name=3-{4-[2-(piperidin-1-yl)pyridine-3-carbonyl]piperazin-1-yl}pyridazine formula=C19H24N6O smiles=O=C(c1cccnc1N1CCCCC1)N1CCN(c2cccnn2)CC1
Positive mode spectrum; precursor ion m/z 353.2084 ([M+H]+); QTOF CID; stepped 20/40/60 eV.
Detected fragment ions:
{"mz_values": [189.1028, 353.2094, 161.0715, 133.0764, 171.0920, 135.0555, 147.0556, 92.0498], "intensity_values": [100.0, 43.8, 32.5, 16.2, 12.2, 3.6, 3.4, 2.3], "ann": ["C11H13N2O+", "C19H25N6O+", "C9H9N2O+", "C8H9N2+", "C11H11N2+", "C7H7N2O+", "C8H7N2O+", ""]}
Ion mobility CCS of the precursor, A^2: 175.5
